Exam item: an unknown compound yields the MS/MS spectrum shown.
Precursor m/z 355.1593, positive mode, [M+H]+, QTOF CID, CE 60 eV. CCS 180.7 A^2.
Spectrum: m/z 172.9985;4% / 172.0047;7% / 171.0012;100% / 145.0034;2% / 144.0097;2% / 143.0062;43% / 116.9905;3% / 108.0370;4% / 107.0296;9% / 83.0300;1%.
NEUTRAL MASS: 354.1510
FRAGMENTS: 171.0012 C8H5ClFO+, 143.0062 C7H5ClF+, 107.0296 C7H4F+
FORMULA: C18H24ClFN2O2
SMILES: Cc1ccc(C(=O)N2CCC(C3CC(N)CCO3)CC2)c(F)c1Cl
